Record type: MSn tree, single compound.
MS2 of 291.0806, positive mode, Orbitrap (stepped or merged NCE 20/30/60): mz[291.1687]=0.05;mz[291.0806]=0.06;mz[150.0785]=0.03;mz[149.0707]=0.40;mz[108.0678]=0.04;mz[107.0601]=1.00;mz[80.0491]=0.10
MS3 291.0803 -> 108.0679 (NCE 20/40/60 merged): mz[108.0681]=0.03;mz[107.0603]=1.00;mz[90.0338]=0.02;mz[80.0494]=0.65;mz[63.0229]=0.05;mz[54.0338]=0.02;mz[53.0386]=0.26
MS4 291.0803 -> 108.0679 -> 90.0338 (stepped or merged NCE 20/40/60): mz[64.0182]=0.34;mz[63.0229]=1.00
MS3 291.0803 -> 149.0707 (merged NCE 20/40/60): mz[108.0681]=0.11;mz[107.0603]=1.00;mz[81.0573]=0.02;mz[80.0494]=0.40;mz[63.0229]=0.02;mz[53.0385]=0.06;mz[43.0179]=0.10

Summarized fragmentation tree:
C14H15N2O3S+ -(C8H7O3S)-> C6H8N2+ -(H4N)-> C6H4N+
C14H15N2O3S+ -(C6H6O2S)-> C8H9N2O+
- Selected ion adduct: [M+H]+
- What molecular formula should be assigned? C14H14N2O3S
- Output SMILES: CC(=O)Nc1ccc(NS(=O)(=O)c2ccccc2)cc1
